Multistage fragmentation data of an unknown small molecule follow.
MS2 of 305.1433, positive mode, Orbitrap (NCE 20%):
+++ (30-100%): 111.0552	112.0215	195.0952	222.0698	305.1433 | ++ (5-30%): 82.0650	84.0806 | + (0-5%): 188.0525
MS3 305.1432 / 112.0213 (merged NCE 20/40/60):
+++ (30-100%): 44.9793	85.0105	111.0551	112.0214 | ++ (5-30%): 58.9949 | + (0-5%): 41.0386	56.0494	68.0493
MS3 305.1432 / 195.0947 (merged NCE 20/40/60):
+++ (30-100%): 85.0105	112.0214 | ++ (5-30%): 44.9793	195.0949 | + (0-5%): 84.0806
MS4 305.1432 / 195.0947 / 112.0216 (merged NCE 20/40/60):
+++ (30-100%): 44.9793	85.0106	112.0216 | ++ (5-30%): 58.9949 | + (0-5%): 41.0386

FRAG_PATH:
C15H21N4OS+, minus C10H15N3O gives C5H6NS+
C15H21N4OS+, minus C5H6N2O gives C10H15N2S+, minus C5H9N gives C5H6NS+
Ion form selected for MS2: [M+H]+. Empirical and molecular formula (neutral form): C15H20N4OS. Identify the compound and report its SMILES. Cc1cnc(OC2CCN(Cc3scnc3C)CC2)nc1.
